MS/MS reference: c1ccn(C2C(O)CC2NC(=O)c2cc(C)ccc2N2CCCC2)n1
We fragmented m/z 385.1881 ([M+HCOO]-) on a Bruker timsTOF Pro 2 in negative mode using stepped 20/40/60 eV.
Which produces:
**+++, >30%** 135.056 [C7H7N2O-] / 339.183 [C19H23N4O2-]
**++, 5-30%** 321.169 [C19H21N4O-]
**+, <5%** 117.043 / 144.045 [C9H6NO-] / 187.088 [C11H11N2O-] / 253.158
Ion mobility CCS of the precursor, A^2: 193.1
